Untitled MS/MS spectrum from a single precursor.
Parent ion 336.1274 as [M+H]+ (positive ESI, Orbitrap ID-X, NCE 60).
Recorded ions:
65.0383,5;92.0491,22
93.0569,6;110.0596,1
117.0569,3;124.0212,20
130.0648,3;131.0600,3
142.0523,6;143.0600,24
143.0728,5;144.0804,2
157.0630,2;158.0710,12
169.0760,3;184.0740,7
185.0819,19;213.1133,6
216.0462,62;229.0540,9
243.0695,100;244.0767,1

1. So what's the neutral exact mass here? 335.1205
2. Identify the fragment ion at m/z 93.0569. C6H7N+
3. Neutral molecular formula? C18H17N5S
4. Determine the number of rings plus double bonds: 13
5. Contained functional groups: thioether, benzene ring, pyridine, indole
6. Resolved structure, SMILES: c1ccc(CSc2nnc(-c3c[nH]c4ccccc34)n2CC)cn1
